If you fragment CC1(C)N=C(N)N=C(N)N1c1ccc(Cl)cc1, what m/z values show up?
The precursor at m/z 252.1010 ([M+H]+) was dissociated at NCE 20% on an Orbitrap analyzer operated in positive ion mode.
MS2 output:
(58.065 | 203)
(60.056 | 33)
(100.087 | 124)
(170.048 | 47)
(193.053 | 97)
(195.043 | 278)
(252.101 | 1000)
